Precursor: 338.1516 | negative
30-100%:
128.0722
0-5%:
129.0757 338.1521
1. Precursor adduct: [M-H]-
2. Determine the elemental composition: C19H21N3O3
3. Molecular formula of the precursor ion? C19H20N3O3-
4. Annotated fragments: 128.0722 C6H10NO2-
5. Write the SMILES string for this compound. O=C(O)C1CCN(C(=O)NCc2cccc(-c3ccccn3)c2)CC1
6. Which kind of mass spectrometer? Bruker timsTOF Pro 2
7. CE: 20 eV
8. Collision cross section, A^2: 181.0
